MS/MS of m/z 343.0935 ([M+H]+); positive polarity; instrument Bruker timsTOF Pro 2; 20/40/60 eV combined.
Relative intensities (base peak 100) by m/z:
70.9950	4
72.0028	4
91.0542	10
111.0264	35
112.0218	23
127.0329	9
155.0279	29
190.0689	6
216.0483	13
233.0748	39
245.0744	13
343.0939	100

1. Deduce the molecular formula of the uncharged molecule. C18H18N2OS2
2. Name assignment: 2-benzyl-4-methyl-N-[(3-methylthiophen-2-yl)methyl]-1,3-thiazole-5-carboxamide
3. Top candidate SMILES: Cc1ccsc1CNC(=O)c1sc(Cc2ccccc2)nc1C
